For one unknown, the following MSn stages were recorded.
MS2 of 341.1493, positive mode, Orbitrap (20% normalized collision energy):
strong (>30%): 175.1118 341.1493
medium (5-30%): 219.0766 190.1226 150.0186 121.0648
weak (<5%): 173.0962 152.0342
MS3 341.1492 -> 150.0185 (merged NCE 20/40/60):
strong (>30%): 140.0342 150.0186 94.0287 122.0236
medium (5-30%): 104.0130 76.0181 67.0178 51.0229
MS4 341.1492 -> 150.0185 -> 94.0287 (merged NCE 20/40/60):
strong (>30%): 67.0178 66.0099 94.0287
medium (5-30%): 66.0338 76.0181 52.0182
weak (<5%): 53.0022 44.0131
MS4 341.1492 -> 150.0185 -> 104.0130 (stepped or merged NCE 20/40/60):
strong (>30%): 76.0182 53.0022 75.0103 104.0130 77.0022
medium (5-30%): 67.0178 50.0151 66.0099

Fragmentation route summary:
C19H21N2O4+ -(C12H17NO)-> C7H4NO3+ -(C2O2)-> C5H4NO+
C19H21N2O4+ -(C12H17NO)-> C7H4NO3+ -(CH2O2)-> C6H2NO+
Question: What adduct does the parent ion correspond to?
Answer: [M+H]+
Question: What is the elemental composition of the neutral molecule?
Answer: C19H20N2O4
Question: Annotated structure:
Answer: COc1cccc(CC2CCCN2C(=O)c2cncc(C(=O)O)c2)c1
